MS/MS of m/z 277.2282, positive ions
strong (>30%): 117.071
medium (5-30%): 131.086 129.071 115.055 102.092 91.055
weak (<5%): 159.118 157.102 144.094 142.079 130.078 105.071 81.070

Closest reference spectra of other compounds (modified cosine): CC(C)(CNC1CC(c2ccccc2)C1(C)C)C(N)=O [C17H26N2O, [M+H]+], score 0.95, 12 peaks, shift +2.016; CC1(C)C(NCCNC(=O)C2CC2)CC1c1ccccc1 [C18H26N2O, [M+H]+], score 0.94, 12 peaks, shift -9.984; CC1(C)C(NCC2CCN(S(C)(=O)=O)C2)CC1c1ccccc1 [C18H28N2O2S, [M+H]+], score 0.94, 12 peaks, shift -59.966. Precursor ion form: [M+H]+. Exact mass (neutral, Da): 276.2202. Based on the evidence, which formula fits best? C17H28N2O. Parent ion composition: C17H29N2O+. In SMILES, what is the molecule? CN(C)CC(O)CNC1CC(c2ccccc2)C1(C)C. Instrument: Bruker timsTOF Pro 2. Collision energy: 40 eV. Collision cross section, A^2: 170.5.
